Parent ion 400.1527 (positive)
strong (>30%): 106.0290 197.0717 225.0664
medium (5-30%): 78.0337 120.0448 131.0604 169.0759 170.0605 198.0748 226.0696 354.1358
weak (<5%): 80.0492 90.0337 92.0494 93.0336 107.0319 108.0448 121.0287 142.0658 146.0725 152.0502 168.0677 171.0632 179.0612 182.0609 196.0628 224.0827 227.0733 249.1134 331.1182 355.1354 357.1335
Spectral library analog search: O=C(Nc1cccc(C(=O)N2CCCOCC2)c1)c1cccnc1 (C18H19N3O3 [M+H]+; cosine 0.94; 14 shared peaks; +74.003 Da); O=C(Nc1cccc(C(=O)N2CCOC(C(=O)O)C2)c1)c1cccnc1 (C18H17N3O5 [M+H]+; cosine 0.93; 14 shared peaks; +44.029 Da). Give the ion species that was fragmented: [M+H]+. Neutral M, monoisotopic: 399.1444. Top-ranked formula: C21H17N7O2. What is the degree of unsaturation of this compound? 17. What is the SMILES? Cc1nnnn1-c1cccc(NC(=O)c2cccc(NC(=O)c3cccnc3)c2)c1. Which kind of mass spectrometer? Bruker timsTOF Pro 2. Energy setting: 40 eV. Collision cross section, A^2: 191.0.
